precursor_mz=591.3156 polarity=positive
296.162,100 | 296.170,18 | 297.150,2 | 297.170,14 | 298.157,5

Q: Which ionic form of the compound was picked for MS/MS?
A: [2M+H]+
Q: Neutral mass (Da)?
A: 295.1545
Q: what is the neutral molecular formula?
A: C15H17N7
Q: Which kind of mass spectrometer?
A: Bruker timsTOF Pro 2
Q: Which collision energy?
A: 40 eV
Q: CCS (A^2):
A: 273.4
